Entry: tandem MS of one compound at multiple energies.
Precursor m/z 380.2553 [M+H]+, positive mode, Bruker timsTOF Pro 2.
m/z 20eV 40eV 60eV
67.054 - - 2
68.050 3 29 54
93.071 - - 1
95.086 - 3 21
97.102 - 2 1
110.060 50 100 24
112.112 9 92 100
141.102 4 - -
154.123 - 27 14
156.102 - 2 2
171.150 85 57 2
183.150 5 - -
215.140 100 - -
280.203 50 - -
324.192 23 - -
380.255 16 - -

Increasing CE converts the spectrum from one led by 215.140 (C10H19N2O3+) to one led by 112.112 (C7H14N+).
- Major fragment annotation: 324.192 C16H26N3O4+, 280.203 C15H26N3O2+, 215.140 C10H19N2O3+, 171.150 C9H19N2O+, 154.123 C9H16NO+, 112.112 C7H14N+, 110.060 C6H8NO+, 95.086 C7H11+
- So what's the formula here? C20H33N3O4
- Best-matching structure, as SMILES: Cc1noc(C)c1CN(C)C(=O)C1(NC(=O)OC(C)(C)C)CCC(C)CC1
